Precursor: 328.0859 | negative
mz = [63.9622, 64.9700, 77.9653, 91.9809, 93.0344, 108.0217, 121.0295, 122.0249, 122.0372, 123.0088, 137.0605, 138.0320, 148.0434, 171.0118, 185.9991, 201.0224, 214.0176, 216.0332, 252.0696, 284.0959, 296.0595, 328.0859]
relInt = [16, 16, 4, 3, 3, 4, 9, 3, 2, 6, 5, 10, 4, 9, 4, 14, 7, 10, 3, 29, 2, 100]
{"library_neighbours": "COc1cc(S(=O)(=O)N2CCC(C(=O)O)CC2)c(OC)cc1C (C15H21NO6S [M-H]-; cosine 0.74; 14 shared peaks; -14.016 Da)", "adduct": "[M-H]-", "candidate_formulas": "C14H19NO6S (-0.4 ppm), C10H15F4N5OS (-0.5 ppm), C14H20Cl2F3N (+2.1 ppm), C15H15N5O2S (-4.5 ppm); 29 CHNOPSFCl formulas within 5 ppm", "formula": "C14H19NO6S", "fragments": "284.0959 C13H18NO4S-, 216.0332 C8H10NO4S-, 214.0176 C8H8NO4S-, 201.0224 C8H9O4S-, 171.0118 C7H7O3S-, 121.0295 C7H5O2-, 64.9700 HO2S-, 63.9622 O2S-", "smiles": "C1CC(C(=O)O)CCN1S(=O)(=O)c1ccc(OC)cc1OC", "instrument": "Orbitrap ID-X", "collision_energy": "NCE 20/45/60 merged"}
